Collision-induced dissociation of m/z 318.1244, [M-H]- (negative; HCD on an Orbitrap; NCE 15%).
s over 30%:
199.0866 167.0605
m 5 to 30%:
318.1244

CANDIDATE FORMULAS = C19H17N3O2 (-1.3 ppm), C9H23FN3O6P (+2.6 ppm), C8H22FN5O5S (-2.8 ppm), C12H14FN9O (+3.6 ppm), C13H23Cl2N5 (-4.3 ppm); 21 CHNOPSFCl formulas within 5 ppm
FORMULA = C19H17N3O2
FRAGMENTS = 199.0866 C12H11N2O-; 167.0605 C11H7N2-
SMILES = COc1ccc2ccccc2c1C=NNC(=O)Nc1ccccc1
